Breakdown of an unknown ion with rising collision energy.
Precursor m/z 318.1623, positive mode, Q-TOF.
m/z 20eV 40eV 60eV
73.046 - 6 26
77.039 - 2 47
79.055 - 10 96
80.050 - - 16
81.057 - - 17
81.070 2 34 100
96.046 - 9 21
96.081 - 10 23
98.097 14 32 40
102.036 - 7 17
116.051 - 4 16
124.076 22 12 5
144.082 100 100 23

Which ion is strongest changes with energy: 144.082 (C7H11FNO+) at the low end, 81.070 (C6H9+) at the high end.
State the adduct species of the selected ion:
[M+H]+
Which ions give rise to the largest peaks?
144.082 C7H11FNO+, 124.076 C7H10NO+, 116.051 C5H7FNO+, 102.036 C4H5FNO+, 98.097 C6H12N+, 96.081 C6H10N+, 81.070 C6H9+, 81.057 C5H7N+
Formula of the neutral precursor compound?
C17H20FN3O2
Tentative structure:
Cc1noc(-c2ccccc2)c1NC(=O)N1CCCC(C)(F)C1
